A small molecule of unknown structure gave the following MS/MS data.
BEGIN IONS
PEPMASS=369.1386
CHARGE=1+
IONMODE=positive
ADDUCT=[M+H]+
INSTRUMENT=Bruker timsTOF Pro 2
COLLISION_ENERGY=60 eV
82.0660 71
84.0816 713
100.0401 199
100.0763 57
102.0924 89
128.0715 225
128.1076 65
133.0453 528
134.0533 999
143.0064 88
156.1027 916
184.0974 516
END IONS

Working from [M+H]+: M = 369.1386 - 1.0073 = 368.1313 Da.
Taking C18H22ClFN2O3 from the 103 candidates at 10 ppm (+2.8 ppm error, RDBE 8).
My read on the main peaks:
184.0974 C9H14NO3+, loss of C9H9ClFN
156.1027 C8H14NO2+, loss of C10H9ClFNO
143.0064 C7H5ClF+, loss of C11H18N2O3
134.0533 C9H7F+, loss of C9H16ClN2O3
133.0453 C9H6F+, loss of C9H17ClN2O3
128.0715 C6H10NO2+, loss of C12H13ClFNO
102.0924 C5H12NO+, loss of C13H11ClFNO2
100.0401 C4H6NO2+, loss of C14H17ClFNO
84.0816 C5H10N+, loss of C13H13ClFNO3; tetrahydropyridinium (piperidine type)
Substructure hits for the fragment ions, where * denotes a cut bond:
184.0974 *C(=O)CCC(=O)N1CCC(O)CC1
156.1027 *CCC(=O)N1CCC(O)CC1
143.0064 *C(*)c1c(F)cccc1Cl
134.0533 *c1cccc(F)c1C1CC1*
Structure: O=C(CCC(=O)N1CCC(O)CC1)NC1CC1c1c(F)cccc1Cl (C18H22ClFN2O3).
